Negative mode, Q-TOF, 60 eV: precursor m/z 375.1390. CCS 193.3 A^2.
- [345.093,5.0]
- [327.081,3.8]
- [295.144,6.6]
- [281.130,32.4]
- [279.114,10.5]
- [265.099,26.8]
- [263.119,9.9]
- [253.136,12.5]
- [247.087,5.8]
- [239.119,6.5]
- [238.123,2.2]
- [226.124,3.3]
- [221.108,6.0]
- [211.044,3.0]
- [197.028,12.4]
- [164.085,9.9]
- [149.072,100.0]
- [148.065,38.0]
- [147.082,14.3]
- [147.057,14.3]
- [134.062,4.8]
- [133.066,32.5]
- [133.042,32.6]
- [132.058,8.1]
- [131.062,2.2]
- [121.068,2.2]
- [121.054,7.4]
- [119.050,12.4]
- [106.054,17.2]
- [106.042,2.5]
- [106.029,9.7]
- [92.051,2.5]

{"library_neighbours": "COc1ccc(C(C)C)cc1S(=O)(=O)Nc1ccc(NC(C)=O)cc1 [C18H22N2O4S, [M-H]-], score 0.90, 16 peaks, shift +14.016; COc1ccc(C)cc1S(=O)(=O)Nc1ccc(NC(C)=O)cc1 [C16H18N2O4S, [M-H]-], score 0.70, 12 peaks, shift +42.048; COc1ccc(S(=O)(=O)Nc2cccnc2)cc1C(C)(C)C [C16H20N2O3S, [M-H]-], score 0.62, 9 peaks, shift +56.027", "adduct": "[M-H]-", "neutral_mass": "376.1457", "formula": "C19H24N2O4S", "fragments": "149.072 C8H9N2O-, 148.065 C8H8N2O-, 147.082 C10H11O-, 133.042 C7H5N2O-, 106.054 C6H6N2-", "groups": "amide, methoxy, aniline nitrogen, sulfonamide, benzene ring", "smiles": "COc1cc(C)c(C(C)C)cc1S(=O)(=O)Nc1ccc(NC(C)=O)cc1"}
